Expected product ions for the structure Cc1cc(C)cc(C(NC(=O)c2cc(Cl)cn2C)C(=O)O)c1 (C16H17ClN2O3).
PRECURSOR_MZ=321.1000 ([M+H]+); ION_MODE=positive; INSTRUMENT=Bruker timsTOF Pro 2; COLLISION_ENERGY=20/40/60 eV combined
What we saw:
ms2 <- data.frame(mz = c(78.0347, 87.0002, 91.0549, 107.0862, 114.0111, 134.0969, 135.0814, 142.0059, 163.0761, 275.0952),
  intensity = c(6, 7, 4, 7, 12, 13, 3, 100, 13, 6),
  ion = c("C5H4N+", NA, "C7H7+", "C8H11+", "C5H5ClN+", "C9H12N+", "C9H11O+", "C6H5ClNO+", "C10H11O2+", "C15H16ClN2O+"))
